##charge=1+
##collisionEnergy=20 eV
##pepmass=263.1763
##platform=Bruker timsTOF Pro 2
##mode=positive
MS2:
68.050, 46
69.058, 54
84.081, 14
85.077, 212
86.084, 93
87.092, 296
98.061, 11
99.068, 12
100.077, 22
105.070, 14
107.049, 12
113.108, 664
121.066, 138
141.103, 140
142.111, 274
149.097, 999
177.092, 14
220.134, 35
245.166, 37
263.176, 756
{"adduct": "[M+H]+", "neutral_mass": "262.1681", "formula": "C15H22N2O2", "fragments": "149.097 C10H13O+; 142.111 C7H14N2O+; 113.108 C6H13N2+; 87.092 C4H11N2+; 85.077 C4H9N2+", "groups": "amide, secondary amine, benzene ring, piperazine", "smiles": "CCc1ccccc1OC(C)C(=O)N1CCNCC1"}
